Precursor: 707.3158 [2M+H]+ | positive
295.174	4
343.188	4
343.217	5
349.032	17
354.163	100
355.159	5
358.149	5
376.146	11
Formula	C17H21F2N3O3
Instrument	Bruker timsTOF Pro 2
Collision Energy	20 eV
Ccs	247.2
